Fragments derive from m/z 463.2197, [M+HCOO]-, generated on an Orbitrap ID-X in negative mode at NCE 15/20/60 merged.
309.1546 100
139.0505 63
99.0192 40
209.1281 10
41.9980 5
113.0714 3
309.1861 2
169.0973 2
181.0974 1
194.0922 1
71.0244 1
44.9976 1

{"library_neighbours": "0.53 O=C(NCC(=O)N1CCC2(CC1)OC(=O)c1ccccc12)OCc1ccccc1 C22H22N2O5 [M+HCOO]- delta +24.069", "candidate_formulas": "C19H32F2N4O2S (+0.2 ppm), C21H30N4O5 (-0.3 ppm), C14H27FN10O4 (+3.4 ppm); 50 CHNOPSFCl formulas within 5 ppm", "formula": "C21H30N4O5", "fragments": "41.9980 CNO-", "diagnostic_ions": "41.9980 = cyanate", "smiles": "CC(C)CC(NC(=O)C1CCCN1C(=O)OCc1ccccc1)C(=O)NCC(N)=O", "name": "Z-Pro-leu-gly-NH2"}
